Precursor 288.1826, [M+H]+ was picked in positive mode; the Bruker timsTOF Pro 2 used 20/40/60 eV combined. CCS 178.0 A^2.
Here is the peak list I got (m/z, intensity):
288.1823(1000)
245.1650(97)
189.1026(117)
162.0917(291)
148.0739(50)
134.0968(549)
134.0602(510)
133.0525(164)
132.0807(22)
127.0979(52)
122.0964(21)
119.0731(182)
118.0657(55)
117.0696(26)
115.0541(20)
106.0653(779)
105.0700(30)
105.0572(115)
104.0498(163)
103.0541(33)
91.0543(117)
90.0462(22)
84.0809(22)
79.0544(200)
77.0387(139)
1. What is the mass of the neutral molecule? 287.1746
2. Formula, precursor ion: C15H22N5O+
3. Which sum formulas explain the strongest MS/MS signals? 162.0917 C10H12NO+; 134.0968 C9H12N+; 134.0602 C8H8NO+; 133.0525 C6H5N4+; 119.0731 C8H9N+; 106.0653 C7H8N+; 104.0498 C7H6N+; 79.0544 C6H7+
4. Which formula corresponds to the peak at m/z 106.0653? C7H8N+
5. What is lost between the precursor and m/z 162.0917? C5H10N4
6. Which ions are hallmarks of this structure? 91.0543 = benzyl/tropylium, 77.0387 = phenyl
7. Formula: C15H21N5O
8. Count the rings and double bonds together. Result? 8
9. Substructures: amide; benzene ring
10. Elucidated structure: c1(NC(=O)Cn2nnnc2C(C)(C)C)ccc(CC)cc1
